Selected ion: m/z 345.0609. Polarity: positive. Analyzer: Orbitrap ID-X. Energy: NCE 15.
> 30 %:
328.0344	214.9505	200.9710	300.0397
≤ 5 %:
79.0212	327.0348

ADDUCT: [M+H]+
FORMULA: C14H18BrFN2O2
FRAGMENTS: 328.0344 C14H16BrFNO2+, 300.0397 C13H16BrFNO+, 214.9505 C8H5BrFO+
RDBE: 6
GROUPS: amide, benzene ring, aryl fluoride, aryl bromide
SMILES: Fc1cc(Br)c(C)c(C(=O)N(CC(N)=O)CC(C)C)c1
